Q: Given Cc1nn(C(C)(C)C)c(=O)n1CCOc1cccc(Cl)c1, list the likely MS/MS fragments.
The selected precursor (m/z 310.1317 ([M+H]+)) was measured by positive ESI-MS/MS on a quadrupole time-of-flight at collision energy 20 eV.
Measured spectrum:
100.051: 20
155.027: 20
254.070: 100
310.132: 2
CCS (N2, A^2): 166.4
